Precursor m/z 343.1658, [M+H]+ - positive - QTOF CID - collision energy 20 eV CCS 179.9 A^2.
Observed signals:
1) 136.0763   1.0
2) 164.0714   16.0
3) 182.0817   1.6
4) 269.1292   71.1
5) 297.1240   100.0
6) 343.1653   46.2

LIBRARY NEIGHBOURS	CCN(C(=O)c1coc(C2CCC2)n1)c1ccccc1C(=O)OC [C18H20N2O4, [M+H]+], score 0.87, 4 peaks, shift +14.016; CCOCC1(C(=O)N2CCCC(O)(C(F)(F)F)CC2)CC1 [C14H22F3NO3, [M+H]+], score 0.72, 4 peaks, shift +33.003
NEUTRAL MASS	342.1580
FORMULA	C19H22N2O4
PRECURSOR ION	C19H23N2O4+
FRAGMENTS	297.1240 C17H17N2O3+; 269.1292 C16H17N2O2+; 164.0714 C9H10NO2+
SMILES	CCOC(=O)c1ccccc1N(C)C(=O)c1coc(C2CCCC2)n1
NAME	ethyl 2-(N-methyl-2-cyclopentyl-1,3-oxazole-4-amido)benzoate
